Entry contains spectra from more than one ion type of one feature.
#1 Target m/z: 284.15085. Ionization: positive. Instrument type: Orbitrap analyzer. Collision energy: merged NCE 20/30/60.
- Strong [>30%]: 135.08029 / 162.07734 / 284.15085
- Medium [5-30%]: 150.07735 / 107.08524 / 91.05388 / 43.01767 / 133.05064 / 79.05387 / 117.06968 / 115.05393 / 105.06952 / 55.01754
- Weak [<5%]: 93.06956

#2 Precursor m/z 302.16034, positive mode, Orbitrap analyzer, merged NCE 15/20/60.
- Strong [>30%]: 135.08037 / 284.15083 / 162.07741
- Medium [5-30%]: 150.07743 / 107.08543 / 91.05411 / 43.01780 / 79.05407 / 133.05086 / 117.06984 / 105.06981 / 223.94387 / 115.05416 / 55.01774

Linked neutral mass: 301.1541 from 284.15085 as [M+H-H2O]+; 301.1531 from 302.16034 as [M+H]+
1. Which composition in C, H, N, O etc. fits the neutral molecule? C15H19N5O2
2. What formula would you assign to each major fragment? from the [M+H-H2O]+ precursor, 162.07734 C7H8N5+; 150.07735 C6H8N5+; 135.08029 C9H11O+; 107.08524 C8H11+; 91.05388 C7H7+
3. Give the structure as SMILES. Cc1cc(C(O)CCNc2ncnc3c2ncn3C)c(C)o1
